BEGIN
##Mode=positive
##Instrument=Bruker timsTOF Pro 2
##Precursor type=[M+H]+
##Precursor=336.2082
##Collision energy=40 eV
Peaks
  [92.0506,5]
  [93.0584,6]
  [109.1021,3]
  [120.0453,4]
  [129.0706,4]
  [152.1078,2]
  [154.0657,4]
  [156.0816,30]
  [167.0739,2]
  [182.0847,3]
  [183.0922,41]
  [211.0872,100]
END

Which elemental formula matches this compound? C21H25N3O. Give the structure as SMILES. O=C(c1cccc(NCc2ccccn2)c1)N1CCC2CCCCC21.
